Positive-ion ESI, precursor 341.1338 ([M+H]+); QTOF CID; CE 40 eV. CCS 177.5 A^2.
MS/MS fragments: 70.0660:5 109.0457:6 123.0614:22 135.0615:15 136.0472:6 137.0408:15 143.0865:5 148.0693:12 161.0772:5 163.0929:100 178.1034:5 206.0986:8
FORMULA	C16H21FN2O3S
SMILES	c1cc(C2CCCN2C(=O)NC2CCS(=O)(=O)C2)c(C)cc1F
